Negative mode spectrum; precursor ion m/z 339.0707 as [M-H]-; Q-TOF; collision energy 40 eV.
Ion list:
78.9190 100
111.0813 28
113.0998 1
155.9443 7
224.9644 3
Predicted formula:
C15H21BrN2O2
Any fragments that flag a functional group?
78.9190 = bromide
Please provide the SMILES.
c1c(Br)cncc1C(=O)NCCOC1CCCCC1C
